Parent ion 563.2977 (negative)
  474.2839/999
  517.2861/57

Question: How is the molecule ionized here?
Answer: [M+HCOO]-
Question: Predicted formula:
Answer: C28H42N2O7
Question: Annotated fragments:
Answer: 474.2839 C27H40NO6-
Question: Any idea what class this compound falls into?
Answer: Phenylpropanoids and polyketides > Macrolactams
Question: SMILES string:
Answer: COC1CCC=C(C)C(=O)Nc2cc(O)cc(c2)CC(C)CC(OC)C(O)C(C)C=C(C)C1OC(N)=O
Question: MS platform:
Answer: Orbitrap ID-X
Question: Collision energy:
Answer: NCE 15%
